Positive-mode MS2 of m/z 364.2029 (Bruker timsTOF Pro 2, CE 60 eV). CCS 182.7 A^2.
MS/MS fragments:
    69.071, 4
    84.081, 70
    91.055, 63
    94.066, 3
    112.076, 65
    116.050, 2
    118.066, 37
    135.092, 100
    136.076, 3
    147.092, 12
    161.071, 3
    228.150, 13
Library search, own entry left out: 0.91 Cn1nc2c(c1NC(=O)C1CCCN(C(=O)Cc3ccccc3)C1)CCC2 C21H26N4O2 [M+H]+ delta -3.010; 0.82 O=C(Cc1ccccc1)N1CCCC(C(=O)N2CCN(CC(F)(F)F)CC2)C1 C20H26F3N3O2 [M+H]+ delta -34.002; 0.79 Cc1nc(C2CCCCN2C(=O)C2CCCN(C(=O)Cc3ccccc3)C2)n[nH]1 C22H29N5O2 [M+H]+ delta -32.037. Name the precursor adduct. [M+H]+. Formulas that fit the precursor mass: C9H24F3N9O3 (+0.6 ppm), C22H25N3O2 (+2.6 ppm), C17H31FNO4P (-5.1 ppm), C11H25N9O5 (-6.2 ppm), C19H29N3O2S (-6.7 ppm); 42 CHNOPSFCl formulas within 10 ppm. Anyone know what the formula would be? C22H25N3O2. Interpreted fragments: 135.092 C8H11N2+, 112.076 C6H10NO+, 84.081 C5H10N+. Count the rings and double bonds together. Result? 12. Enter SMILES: O=C(Nc1cc2c(cn1)CCC2)C1CCCN(C(=O)Cc2ccccc2)C1.
